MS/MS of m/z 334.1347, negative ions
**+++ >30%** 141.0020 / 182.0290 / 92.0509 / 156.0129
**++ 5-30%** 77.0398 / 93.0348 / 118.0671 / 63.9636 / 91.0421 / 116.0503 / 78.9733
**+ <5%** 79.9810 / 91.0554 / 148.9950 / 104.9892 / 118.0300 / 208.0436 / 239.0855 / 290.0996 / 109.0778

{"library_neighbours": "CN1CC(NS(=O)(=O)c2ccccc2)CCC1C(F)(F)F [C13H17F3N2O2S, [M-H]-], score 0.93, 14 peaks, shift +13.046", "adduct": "[M-H]-", "formula": "C15H21N5O2S", "precursor_ion": "C15H20N5O2S-", "smiles": "Cn1nncc1CN1CCC(NS(=O)(=O)c2ccccc2)CC1", "instrument": "Bruker timsTOF Pro 2", "collision_energy": "60 eV", "ccs": "183.5"}
